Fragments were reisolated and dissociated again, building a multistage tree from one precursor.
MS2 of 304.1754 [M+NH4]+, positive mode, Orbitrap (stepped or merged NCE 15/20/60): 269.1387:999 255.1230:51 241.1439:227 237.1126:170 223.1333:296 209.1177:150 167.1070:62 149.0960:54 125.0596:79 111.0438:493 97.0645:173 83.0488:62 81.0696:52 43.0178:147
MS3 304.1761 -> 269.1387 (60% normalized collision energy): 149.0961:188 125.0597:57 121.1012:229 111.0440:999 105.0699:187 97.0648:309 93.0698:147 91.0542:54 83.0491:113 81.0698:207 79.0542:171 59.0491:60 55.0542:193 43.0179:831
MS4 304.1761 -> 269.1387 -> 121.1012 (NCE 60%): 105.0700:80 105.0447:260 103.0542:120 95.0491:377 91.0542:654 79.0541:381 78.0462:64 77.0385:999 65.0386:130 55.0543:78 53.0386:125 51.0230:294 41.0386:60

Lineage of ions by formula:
C14H26NO6+ -(H5NO)-> C14H21O5+ -(C5H8O5)-> C9H13+
Q: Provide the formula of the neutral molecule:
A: C14H22O6
Q: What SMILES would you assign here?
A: CCC(C)(C(=O)CC1C(=O)OC(C)(O)C1C)C(=O)OC
Q: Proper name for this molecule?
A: methyl 2-ethyl-4-[(3R,4R,5S)-5-hydroxy-4,5-dimethyl-2-oxooxolan-3-yl]-2-methyl-3-oxobutanoate
Q: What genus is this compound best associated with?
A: Curvularia
